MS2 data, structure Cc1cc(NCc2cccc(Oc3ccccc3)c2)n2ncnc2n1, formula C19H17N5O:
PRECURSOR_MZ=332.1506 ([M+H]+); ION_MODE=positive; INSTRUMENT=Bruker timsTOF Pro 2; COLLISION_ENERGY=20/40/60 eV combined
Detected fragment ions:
332.151 [100] = C19H18N5O+
183.081 [78] = C13H11O+
168.058 [19]
165.071 [19] = C13H9+
155.086 [17] = C12H11+
153.071 [17] = C12H9+
154.077 [10] = C12H10+
115.055 [9]
129.070 [9]
182.073 [9]
181.066 [8] = C13H9O+
128.062 [8]
Collision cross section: 182.0
